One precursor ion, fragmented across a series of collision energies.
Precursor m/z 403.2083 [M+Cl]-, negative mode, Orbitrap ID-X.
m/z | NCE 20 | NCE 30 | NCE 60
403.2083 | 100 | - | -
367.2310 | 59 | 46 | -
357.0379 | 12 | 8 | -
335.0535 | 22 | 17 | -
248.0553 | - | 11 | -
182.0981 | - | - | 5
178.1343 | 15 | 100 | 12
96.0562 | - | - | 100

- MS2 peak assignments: 367.2310 C19H29F2N4O-, 96.0562 C4H6N3-
- Which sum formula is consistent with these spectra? C19H30F2N4O
- Annotation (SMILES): Cc1cn(C2CCCCC2)nc1NC(=O)NC(C)C1CCC(F)(F)CC1
